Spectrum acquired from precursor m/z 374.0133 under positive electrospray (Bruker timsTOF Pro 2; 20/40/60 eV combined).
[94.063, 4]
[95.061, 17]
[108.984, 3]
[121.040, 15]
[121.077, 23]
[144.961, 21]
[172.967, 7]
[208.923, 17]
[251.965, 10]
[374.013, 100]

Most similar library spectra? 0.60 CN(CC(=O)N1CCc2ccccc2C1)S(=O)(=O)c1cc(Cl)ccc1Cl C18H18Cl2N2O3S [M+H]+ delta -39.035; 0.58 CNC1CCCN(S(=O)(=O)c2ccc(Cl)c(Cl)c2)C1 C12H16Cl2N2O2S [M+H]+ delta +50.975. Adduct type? [M+H]+. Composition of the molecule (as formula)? C14H13Cl2N3O3S. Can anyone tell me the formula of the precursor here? C14H14Cl2N3O3S+. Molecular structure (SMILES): CC(NS(=O)(=O)c1ccc(Cl)c(Cl)c1)C(=O)Nc1cccnc1.
